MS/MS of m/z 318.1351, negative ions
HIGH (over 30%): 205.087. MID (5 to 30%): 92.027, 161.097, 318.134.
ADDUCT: [M-H]-
CANDIDATE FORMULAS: C17H21NO5 (+1.3 ppm), C18H25NS2 (-1.5 ppm), C12H22ClN5O3 (+3.9 ppm); 36 CHNOPSFCl formulas within 10 ppm
FORMULA: C17H21NO5
SMILES: O=C(O)C1COCCN1C(=O)c1cccc(OC2CCCC2)c1
INSTRUMENT: Bruker timsTOF Pro 2
COLLISION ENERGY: 20/40/60 eV combined
CCS: 250.1
